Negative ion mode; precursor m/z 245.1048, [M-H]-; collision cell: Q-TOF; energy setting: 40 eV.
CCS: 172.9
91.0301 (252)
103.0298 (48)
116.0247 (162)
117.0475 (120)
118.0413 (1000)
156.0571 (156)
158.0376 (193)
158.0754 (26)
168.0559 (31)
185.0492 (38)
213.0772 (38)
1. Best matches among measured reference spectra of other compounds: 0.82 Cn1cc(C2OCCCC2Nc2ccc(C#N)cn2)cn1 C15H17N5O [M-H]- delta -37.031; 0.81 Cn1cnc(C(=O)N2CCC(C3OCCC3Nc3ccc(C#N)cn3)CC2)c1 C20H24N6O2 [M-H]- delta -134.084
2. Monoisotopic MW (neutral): 246.1117
3. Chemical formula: C12H14N4O2
4. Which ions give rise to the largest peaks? 156.0571 C9H6N3-; 118.0413 C6H4N3-; 116.0247 C6H2N3-; 103.0298 C6H3N2-; 91.0301 C5H3N2-
5. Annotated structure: O(C)C(=O)N1CCC(Nc2ccc(C#N)cn2)C1
6. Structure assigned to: methyl 3-[(5-cyanopyridin-2-yl)amino]pyrrolidine-1-carboxylate
